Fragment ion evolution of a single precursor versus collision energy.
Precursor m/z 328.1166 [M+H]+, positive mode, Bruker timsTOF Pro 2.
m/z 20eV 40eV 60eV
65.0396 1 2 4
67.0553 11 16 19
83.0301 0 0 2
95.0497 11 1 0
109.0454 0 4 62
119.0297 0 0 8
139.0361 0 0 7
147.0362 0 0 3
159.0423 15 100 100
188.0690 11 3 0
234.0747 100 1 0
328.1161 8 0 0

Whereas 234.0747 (C10H11F3NO2+) is the most intense fragment under gentle conditions, 159.0423 (C8H6F3+) prevails under harsh ones.
1. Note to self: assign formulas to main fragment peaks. 234.0747 C10H11F3NO2+; 188.0690 C9H9F3N+; 159.0423 C8H6F3+; 67.0553 C5H7+
2. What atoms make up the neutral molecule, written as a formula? C16H16F3NO3
3. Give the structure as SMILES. C(=O)(C1CC=CC1)N(CC(=O)O)Cc1ccc(C(F)(F)F)cc1
